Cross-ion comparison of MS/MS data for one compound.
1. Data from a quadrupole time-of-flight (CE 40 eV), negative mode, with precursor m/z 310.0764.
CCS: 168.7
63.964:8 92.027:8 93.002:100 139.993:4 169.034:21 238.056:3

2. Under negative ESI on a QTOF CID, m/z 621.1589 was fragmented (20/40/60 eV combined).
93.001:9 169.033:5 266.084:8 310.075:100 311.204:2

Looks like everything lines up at 311.0837 from 310.0764 as [M-H]-, 311.0831 from 621.1589 as [2M-H]- neutral.
What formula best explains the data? C14H17NO5S. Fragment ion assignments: from the [M-H]- precursor, 169.034 C8H9O2S-; 139.993 C6H4O2S-; 93.002 C2H5O2S-; 63.964 O2S-. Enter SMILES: C1(NC(=O)c2cccc(S(=O)(=O)CC)c2)CC(C(=O)O)C1.
